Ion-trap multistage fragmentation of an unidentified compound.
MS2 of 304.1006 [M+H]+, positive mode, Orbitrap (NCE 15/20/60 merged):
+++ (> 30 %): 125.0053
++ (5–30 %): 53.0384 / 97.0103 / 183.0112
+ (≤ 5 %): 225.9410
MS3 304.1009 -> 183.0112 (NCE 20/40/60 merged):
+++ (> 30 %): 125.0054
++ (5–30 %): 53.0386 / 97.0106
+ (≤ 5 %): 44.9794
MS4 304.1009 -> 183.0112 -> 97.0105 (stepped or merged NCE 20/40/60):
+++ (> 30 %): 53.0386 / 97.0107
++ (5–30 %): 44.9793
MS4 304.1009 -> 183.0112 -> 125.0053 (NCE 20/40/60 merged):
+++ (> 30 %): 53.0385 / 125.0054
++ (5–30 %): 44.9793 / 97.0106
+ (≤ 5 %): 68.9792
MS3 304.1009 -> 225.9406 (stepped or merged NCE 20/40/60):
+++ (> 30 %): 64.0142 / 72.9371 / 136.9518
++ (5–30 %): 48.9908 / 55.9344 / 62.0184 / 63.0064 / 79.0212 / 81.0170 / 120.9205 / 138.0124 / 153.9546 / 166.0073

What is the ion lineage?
C16H18NO3S+ -(C8H11N)-> C8H7O3S+ -(C3H2O3)-> C5H5S+
C16H18NO3S+ -(C8H11N)-> C8H7O3S+ -(C2H2O2)-> C6H5OS+
Question: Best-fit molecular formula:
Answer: C16H17NO3S
Question: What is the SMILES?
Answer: Cc1ccc(C(=O)OCC(=O)NCCc2ccccc2)s1
Question: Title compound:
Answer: [(2-phenylethyl)carbamoyl]methyl 5-methylthiophene-2-carboxylate
